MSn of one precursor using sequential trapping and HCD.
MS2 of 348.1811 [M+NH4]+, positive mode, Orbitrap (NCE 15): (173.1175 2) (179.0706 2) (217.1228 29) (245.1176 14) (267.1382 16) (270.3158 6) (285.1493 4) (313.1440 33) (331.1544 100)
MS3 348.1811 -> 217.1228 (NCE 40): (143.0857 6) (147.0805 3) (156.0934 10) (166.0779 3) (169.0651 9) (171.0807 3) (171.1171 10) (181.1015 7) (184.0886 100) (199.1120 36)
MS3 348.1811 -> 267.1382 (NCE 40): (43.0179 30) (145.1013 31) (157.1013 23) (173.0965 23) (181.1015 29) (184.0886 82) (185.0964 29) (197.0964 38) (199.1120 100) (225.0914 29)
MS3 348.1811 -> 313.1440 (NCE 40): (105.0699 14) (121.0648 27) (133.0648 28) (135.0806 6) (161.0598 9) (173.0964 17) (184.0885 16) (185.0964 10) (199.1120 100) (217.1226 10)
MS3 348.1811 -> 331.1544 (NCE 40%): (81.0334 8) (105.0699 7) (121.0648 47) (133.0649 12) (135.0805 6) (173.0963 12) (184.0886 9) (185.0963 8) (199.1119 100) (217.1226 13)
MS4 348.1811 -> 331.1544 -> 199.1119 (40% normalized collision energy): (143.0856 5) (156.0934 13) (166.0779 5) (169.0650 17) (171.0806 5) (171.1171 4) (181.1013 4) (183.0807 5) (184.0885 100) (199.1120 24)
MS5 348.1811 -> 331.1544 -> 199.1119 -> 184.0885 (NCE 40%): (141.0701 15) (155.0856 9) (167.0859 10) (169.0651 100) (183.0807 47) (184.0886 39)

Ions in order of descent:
C19H26NO5+ -(C5H9NO3)-> C14H17O2+
C19H26NO5+ -(CH7NO3)-> C18H19O2+
C19H26NO5+ -(H5NO)-> C19H21O4+
C19H26NO5+ -(H3N)-> C19H23O5+ -(C5H8O4)-> C14H15O+ -(CH3)-> C13H12O+
formula	C19H22O5
class	Prenol lipids / Terpene lactones
np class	Terpenoids > Diterpenoids
smiles	CC1=CC(=O)CC2C1(O)CCC(C)C21CC(c2ccoc2)OC1=O
name	5'-(furan-3-yl)-4a-hydroxy-4,7-dimethylspiro[5,6,7,8a-tetrahydro-1H-naphthalene-8,3'-oxolane]-2,2'-dione
